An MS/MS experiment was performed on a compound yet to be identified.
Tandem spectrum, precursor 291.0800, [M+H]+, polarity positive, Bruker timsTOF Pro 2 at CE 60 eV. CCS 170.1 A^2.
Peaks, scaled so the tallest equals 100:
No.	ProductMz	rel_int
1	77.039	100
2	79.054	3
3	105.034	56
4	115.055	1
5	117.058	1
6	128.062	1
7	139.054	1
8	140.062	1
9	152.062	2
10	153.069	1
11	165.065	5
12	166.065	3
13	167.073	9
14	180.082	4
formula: C14H14N2O3S
smiles: Cc1ccc(NC(=O)c2ccccc2)cc1S(N)(=O)=O
